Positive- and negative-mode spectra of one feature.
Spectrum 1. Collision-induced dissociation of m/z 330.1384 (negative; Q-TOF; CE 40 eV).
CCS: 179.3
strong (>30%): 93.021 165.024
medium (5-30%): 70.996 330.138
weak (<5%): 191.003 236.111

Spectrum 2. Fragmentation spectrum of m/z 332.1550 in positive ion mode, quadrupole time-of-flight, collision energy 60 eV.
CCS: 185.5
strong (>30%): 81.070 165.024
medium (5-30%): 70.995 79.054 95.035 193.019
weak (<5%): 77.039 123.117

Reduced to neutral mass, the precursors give 331.1457 from 330.1384 as [M-H]-, 331.1477 from 332.1550 as [M+H]+.
Formula: C16H21N5OS
Fragments: from the [M-H]- precursor, 191.003 C7H3N4OS-, 165.024 C6H5N4S-
Smiles: C1(C(C)NC(=O)Cc2csc(-c3nnc[nH]3)n2)CC2CCC1C2
